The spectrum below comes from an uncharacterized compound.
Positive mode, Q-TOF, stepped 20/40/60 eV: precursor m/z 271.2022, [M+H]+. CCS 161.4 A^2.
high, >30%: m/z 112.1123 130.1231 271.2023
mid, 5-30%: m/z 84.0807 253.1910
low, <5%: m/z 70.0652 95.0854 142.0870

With [M+H]+ as the ion type, we get M = 271.2022 - 1.0073 = 270.1949.
4 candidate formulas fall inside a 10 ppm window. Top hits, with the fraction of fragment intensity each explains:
C14H26N2O3 +2.1 ppm, 100%
C12H23FN6 -7.0 ppm, 63%
C7H23FN8O2 +7.9 ppm, 34%
C14H26F4 -7.9 ppm, 0%
C14H26N2O3 explains m/z 253.1910 as C14H25N2O2+, a fragment for which C12H23FN6 has no subformula.
Formula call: C14H26N2O3 | +2.1 ppm | RDBE 3
Breaking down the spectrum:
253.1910 C14H25N2O2+, loss of water (H2O)
142.0870 C7H12NO2+, loss of C7H15NO
130.1231 C7H16NO+, loss of C7H11NO2
112.1123 C7H14N+, loss of C7H13NO3
84.0807 C5H10N+, loss of C9H17NO3; tetrahydropyridinium (piperidine type)
70.0652 C4H8N+, loss of C10H19NO3
Fragment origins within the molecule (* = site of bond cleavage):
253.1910 *CCC1CCCCN1C(=O)CNC(=O)C(C)(C)C
142.0870 *C(=O)CNC(=O)C(C)(C)C
130.1231 *N1CCCCC1CCO
112.1123 *CCC1CCCCN1*
Compound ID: N-{2-[2-(2-hydroxyethyl)piperidin-1-yl]-2-oxoethyl}-2,2-dimethylpropanamide; molecular formula C14H26N2O3; SMILES CC(C)(C)C(=O)NCC(=O)N1CCCCC1CCO
